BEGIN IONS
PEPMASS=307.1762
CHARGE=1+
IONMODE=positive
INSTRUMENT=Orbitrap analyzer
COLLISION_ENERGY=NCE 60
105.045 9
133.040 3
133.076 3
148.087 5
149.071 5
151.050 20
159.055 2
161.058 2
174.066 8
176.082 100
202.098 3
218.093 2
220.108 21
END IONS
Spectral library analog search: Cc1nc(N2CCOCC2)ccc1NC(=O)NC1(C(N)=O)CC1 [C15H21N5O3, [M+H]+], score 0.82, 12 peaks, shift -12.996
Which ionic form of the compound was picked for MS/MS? [M+H]+
Neutral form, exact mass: 306.1692
Formulas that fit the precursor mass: C15H30O2S2 (+0.7 ppm), C15H22N4O3 (-0.9 ppm), C10H23ClN8O (+1.9 ppm), C9H23N8O2P (+2.5 ppm), C14H26O7 (+3.5 ppm); 9 CHNOPSFCl formulas within 5 ppm
Candidate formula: C15H22N4O3
Main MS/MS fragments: 220.108 C11H14N3O2+; 176.082 C9H10N3O+; 105.045 C6H5N2+
Identify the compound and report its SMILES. Cc1nc(N2CCOCC2)ccc1NC(=O)N1CC(CO)C1
